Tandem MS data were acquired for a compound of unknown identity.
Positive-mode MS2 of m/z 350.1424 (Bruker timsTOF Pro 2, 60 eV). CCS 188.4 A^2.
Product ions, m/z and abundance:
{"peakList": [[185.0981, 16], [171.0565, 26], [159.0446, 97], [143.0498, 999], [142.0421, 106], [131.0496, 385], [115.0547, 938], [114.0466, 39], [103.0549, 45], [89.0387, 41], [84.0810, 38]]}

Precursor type [M+H]+; M(neutral) = 350.1424 - 1.0073 = 349.1351 Da.
Taking C18H23NO4S from the 62 candidates at 10 ppm (+1.0 ppm error, RDBE 8).
So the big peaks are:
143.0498 C10H7O+, loss of C8H17NO3S
142.0421 C10H6O+, loss of C8H18NO3S
115.0547 C9H7+, loss of C9H17NO4S
114.0466 C9H6+, loss of C9H18NO4S
84.0810 C5H10N+, loss of C13H14O4S
Match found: C18H23NO4S / CCCOc1ccc2cc(S(=O)(=O)NCC3CCCO3)ccc2c1
